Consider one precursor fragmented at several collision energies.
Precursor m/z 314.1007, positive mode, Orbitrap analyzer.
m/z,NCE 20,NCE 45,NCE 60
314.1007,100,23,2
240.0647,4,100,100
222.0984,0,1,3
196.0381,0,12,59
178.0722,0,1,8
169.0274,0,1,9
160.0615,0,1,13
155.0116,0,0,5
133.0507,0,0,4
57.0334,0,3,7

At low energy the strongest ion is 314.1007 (C12H17ClN5O3+), but at high energy 240.0647 (C9H11ClN5O+) outgrows it.
Q: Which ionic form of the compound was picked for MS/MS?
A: [M+H]+
Q: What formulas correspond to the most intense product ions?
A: 240.0647 C9H11ClN5O+; 196.0381 C7H7ClN5+; 160.0615 C7H6N5+
Q: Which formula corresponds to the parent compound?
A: C12H16ClN5O3
Q: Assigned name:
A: 3-[6-chloro-8-(4-morpholinyl)-3H-purin-3-yl]-1,2-propanediol
Q: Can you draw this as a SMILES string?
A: OCC(O)Cn1cnc(Cl)c2nc(N3CCOCC3)nc1-2
